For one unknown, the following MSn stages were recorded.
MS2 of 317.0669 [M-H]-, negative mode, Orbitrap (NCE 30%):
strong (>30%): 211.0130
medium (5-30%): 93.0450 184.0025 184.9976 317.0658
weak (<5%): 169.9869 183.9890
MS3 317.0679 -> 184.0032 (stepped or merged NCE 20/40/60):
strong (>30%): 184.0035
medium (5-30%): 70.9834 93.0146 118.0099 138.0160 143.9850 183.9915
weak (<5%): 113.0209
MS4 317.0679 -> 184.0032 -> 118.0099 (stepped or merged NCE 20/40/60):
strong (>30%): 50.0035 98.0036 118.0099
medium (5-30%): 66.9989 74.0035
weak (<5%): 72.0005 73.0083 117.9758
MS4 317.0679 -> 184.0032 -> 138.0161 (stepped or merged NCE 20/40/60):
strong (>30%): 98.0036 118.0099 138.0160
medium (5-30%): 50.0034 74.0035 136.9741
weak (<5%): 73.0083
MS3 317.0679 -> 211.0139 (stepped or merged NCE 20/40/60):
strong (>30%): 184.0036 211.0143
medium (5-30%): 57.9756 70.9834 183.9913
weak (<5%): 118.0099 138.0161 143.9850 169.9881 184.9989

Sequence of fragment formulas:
C15H11F2N4S- -(C7H7N3)-> C8H4F2NS- -(CH2S)-> C7H2F2N-
C15H11F2N4S- -(C6H6N2)-> C9H5F2N2S-
FORMULA: C15H12F2N4S
SMILES: Fc1cc(F)c2nc(NC3CN(c4ccccn4)C3)sc2c1
